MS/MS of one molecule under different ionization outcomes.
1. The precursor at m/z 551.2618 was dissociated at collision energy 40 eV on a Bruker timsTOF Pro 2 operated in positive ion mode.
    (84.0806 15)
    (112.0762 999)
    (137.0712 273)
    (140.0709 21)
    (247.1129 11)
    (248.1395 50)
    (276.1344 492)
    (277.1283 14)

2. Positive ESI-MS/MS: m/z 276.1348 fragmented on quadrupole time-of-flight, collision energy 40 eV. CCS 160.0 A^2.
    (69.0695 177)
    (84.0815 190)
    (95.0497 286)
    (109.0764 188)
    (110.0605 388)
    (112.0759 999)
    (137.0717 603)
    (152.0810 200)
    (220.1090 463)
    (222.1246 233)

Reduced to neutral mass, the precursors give 275.1273 from 551.2618 as [2M+H]+; 275.1275 from 276.1348 as [M+H]+.
{"formula": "C14H17N3O3", "fragments": "from the [M+H]+ precursor, 220.1090 C11H14N3O2+, 137.0717 C7H9N2O+, 112.0759 C6H10NO+, 110.0605 C6H8NO+, 95.0497 C6H7O+", "smiles": "Cc1cc(-c2noc(C3(C)CCC(=O)NC3)n2)c(C)o1"}
